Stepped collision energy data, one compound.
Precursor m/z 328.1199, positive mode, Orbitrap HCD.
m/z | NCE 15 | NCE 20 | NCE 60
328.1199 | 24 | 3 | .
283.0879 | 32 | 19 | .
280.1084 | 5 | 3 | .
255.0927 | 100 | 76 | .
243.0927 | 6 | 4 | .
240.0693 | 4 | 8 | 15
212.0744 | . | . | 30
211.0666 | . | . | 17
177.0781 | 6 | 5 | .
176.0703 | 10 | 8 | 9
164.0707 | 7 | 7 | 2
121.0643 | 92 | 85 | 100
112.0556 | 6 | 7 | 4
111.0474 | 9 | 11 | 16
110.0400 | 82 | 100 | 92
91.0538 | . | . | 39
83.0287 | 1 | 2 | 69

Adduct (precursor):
[M+H]+
Annotate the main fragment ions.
121.0643 C8H9O+; 91.0538 C7H7+
Formula:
C16H14FN5O2
Proposed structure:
COc1cccc(CNC(=O)c2nnn(-c3ccc(F)cc3)n2)c1
